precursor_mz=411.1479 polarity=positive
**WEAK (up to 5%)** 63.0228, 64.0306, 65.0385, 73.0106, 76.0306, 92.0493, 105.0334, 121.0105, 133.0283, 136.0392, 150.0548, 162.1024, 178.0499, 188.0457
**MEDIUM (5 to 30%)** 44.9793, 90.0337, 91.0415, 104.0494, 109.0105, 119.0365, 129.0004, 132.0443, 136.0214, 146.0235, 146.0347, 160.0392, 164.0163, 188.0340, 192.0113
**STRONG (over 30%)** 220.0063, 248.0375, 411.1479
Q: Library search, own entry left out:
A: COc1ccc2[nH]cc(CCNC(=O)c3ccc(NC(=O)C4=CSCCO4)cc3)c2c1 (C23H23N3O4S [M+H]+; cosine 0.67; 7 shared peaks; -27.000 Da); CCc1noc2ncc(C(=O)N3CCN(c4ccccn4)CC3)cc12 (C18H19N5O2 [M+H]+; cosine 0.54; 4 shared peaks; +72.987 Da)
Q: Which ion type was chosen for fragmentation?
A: [M+H]+
Q: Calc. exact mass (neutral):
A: 410.1413
Q: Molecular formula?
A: C21H22N4O3S
Q: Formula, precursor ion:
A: C21H23N4O3S+
Q: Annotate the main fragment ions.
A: 248.0375 C12H10NO3S+, 220.0063 C10H6NO3S+, 192.0113 C9H6NO2S+, 146.0235 C8H4NO2+, 119.0365 C7H5NO+
Q: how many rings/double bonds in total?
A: 13
Q: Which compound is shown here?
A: N-{3-[4-(PYRIDIN-2-YL)PIPERAZINE-1-CARBONYL]PHENYL}-5,6-DIHYDRO-1,4-OXATHIINE-2-CARBOXAMIDE
Q: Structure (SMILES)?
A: O=C(Nc1cccc(C(=O)N2CCN(c3ccccn3)CC2)c1)C1=CSCCO1
Q: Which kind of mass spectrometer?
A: Orbitrap ID-X, MSn scans merged into one pseudo-MS2
Q: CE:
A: NCE 20/40/45/60 merged
